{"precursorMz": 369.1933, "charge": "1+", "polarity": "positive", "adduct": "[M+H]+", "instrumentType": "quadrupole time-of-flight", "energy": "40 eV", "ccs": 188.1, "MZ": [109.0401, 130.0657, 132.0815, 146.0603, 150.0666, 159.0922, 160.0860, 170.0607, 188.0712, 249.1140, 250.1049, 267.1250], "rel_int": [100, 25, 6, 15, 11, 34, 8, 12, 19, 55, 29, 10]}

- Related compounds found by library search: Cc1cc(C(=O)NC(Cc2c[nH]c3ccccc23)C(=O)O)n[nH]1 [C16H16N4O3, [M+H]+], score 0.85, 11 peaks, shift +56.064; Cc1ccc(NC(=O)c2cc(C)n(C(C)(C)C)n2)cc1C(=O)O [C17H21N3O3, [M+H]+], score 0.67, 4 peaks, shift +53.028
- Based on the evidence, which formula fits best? C20H24N4O3
- Fragment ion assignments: 249.1140 C15H13N4+, 188.0712 C11H10NO2+, 170.0607 C11H8NO+, 159.0922 C10H11N2+, 150.0666 C7H8N3O+, 146.0603 C9H8NO+, 130.0657 C9H8N+, 109.0401 C5H5N2O+
- What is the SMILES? [nH]1cc(CC(NC(=O)c2cc(C)n(C(C)(C)C)n2)C(=O)O)c2ccccc12
- Chemical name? 2-[(1-tert-butyl-5-methyl-1H-pyrazol-3-yl)formamido]-3-(1H-indol-3-yl)propanoic acid
